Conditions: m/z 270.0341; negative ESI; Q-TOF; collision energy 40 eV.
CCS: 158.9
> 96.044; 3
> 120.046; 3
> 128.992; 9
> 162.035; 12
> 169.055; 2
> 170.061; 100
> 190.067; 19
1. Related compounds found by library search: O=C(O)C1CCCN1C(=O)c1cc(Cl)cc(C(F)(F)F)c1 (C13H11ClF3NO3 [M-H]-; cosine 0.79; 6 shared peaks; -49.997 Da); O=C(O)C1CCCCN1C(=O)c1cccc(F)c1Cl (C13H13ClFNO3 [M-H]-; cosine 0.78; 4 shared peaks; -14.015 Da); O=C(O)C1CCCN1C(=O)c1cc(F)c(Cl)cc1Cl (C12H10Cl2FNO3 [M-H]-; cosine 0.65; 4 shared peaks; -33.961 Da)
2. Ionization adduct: [M-H]-
3. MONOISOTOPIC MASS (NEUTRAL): 271.0411
4. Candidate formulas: C12H11ClFNO3 (+0.8 ppm), C10H7F2N3O4 (+3.4 ppm), C18H6FNO (-7.3 ppm); 33 CHNOPSFCl formulas within 10 ppm
5. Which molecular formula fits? C12H11ClFNO3
6. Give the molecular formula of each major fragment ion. 190.067 C11H9FNO-, 170.061 C11H8NO-, 128.992 C6H3ClF-
7. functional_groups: carboxylic acid; amide; benzene ring; pyrrolidine; aryl fluoride; aryl chloride
8. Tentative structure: OC(=O)C1CCCN1C(=O)c1ccc(F)c(Cl)c1
